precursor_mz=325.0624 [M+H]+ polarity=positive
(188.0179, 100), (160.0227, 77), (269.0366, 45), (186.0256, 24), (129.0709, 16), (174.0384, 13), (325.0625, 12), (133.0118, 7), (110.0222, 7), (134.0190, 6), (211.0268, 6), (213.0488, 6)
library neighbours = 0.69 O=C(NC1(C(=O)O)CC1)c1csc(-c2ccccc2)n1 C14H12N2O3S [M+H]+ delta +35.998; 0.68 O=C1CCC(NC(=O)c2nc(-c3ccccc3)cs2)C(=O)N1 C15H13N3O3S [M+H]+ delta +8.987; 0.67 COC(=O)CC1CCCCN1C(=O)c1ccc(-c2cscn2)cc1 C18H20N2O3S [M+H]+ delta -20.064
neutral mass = 324.0544
candidate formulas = C15H11F3N2OS (+2.2 ppm), C13H8N8OS (+2.9 ppm), C9H19ClFO7P (+3.2 ppm), C15H14FO5P (-3.6 ppm); 98 CHNOPSFCl formulas within 10 ppm
formula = C15H11F3N2OS
smiles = FC(F)(F)CN(CC#C)C(=O)c1ccc(-c2cscn2)cc1
instrument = Bruker timsTOF Pro 2
collision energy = 40 eV
ccs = 178.5
